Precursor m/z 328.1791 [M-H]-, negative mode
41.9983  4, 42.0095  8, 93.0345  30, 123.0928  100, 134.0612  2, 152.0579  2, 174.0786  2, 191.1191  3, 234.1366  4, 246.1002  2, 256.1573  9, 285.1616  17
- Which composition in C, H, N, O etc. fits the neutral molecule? C17H23N5O2
- Marker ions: 41.9983 = cyanate
- What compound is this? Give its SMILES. C1CCC(n2nnnc2CNC(=O)C(C)Oc2ccccc2)CC1
- Which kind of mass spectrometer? Orbitrap ID-X
- Which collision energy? 30% (normalized)
